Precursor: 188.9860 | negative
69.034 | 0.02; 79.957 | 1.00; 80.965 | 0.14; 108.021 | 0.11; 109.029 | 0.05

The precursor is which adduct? [M-H]-. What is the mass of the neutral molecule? 189.9936. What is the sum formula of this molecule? C6H6O5S. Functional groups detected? phenol, sulfonic acid, benzene ring. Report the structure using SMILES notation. O=S(=O)(O)c1cc(O)ccc1O. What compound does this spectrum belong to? 2,5-Dihydroxybenzenesulfonic Acid. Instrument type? Orbitrap ID-X. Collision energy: 60% (normalized).
